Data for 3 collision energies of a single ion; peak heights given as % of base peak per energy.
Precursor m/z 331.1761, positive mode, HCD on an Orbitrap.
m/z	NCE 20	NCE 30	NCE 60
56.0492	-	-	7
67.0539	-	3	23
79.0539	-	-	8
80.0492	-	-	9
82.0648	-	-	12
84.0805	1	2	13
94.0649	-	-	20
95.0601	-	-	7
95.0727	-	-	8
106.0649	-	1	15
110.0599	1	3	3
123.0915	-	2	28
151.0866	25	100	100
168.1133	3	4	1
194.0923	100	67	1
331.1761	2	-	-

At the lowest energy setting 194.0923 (C9H12N3O2+) is the base peak; at the highest, 151.0866 (C8H11N2O+) is.
Precursor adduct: [M+H]+. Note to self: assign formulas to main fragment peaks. 194.0923 C9H12N3O2+, 151.0866 C8H11N2O+, 123.0915 C7H11N2+, 106.0649 C7H8N+, 94.0649 C6H8N+, 84.0805 C5H10N+, 82.0648 C5H8N+, 67.0539 C5H7+. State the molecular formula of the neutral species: C17H22N4O3. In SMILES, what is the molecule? COc1ccc(C)cc1NC(=O)N1CCC(c2cc(N)on2)CC1. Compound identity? 4-(5-AMINO-1,2-OXAZOL-3-YL)-N-(2-METHOXY-5-METHYLPHENYL)PIPERIDINE-1-CARBOXAMIDE.
